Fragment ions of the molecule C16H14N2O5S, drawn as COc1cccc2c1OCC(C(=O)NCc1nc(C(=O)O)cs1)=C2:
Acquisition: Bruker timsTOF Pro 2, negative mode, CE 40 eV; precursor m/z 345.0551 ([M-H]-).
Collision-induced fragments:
pico 108.0219 intens. 12
pico 111.0027 intens. 38
pico 146.0367 intens. 50
pico 161.0585 intens. 11
pico 174.0332 intens. 100
pico 177.0095 intens. 13
pico 178.0222 intens. 11
pico 200.0110 intens. 14
pico 223.0486 intens. 16
pico 225.0242 intens. 13
pico 243.0194 intens. 12
pico 245.0154 intens. 11
pico 271.0138 intens. 62
pico 272.0227 intens. 19
pico 285.0345 intens. 71
pico 286.0425 intens. 11
